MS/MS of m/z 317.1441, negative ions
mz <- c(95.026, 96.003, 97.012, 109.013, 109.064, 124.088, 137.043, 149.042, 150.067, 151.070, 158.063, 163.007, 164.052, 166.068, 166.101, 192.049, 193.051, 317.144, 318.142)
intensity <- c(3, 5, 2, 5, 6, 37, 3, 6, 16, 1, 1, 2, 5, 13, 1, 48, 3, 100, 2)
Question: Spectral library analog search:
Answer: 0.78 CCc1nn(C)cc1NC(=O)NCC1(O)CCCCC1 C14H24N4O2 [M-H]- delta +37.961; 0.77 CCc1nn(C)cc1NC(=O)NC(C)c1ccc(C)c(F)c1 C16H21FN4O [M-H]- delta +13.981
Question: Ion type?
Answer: [M-H]-
Question: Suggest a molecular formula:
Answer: C16H22N4OS
Question: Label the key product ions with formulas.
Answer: 192.049 C10H10NOS-; 166.068 C9H12NS-; 164.052 C9H10NS-; 150.067 C7H8N3O-; 149.042 C9H9S-; 124.088 C6H10N3-; 109.013 C6H5S-; 96.003 C5H4S-
Question: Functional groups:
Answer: urea, thiophene, pyrazole
Question: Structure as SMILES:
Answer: CCc1nn(C)cc1NC(=O)N1CCc2sccc2C1CC
Question: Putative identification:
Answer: 4-ethyl-N-(3-ethyl-1-methyl-1H-pyrazol-4-yl)-4H,5H,6H,7H-thieno[3,2-c]pyridine-5-carboxamide
Question: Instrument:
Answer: Bruker timsTOF Pro 2
Question: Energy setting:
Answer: 20/40/60 eV combined
Question: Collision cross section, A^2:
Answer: 181.7
